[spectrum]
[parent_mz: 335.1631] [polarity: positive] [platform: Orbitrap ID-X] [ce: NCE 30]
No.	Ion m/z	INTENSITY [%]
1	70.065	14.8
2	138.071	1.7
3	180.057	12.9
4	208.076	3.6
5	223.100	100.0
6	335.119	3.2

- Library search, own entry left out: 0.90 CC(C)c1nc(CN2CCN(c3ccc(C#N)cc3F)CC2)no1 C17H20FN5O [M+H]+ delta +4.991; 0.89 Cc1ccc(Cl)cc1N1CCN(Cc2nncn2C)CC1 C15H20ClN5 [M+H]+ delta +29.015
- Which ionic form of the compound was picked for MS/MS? [M+H]+
- What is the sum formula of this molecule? C17H23ClN4O
- Exercise: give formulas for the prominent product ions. 223.100 C12H16ClN2+, 180.057 C10H11ClN+, 70.065 C4H8N+
- Output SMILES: CC(C)c1noc(CN2CCN(c3cc(Cl)ccc3C)CC2)n1
